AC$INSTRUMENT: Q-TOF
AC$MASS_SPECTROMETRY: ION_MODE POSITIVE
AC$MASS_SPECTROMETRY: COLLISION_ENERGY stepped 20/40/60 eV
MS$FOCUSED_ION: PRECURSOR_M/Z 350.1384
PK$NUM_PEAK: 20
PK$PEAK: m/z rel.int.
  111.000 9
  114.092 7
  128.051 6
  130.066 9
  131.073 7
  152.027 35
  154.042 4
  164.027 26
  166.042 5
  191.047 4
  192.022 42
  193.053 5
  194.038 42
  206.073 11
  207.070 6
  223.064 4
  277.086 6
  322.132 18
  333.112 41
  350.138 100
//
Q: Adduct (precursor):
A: [M+H]+
Q: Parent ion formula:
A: C16H21ClN5O2+
Q: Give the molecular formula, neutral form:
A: C16H20ClN5O2
Q: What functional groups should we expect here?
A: amide, primary amine, benzene ring, aryl chloride
Q: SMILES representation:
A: Cc1c(C(=O)N2CCCOC(CN)C2)nnn1-c1ccccc1Cl
